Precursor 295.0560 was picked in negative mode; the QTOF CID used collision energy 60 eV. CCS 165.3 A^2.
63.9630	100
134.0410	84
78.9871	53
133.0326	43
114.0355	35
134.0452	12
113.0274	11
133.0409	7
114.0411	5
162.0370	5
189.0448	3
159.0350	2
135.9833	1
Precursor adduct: [M-H]-. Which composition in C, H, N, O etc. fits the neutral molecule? C13H13FN2O3S. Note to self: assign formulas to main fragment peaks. 134.0410 C8H5FN-; 78.9871 CH3O2S-; 63.9630 O2S-. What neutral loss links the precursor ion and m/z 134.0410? C5H7NO3S. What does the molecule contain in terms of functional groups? amide, sulfone, benzene ring, indole, aryl fluoride. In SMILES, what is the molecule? CS(=O)(=O)C1CN(C(=O)c2cc3c(F)cccc3[nH]2)C1. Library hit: 4-fluoro-2-(3-methanesulfonylazetidine-1-carbonyl)-1H-indole.
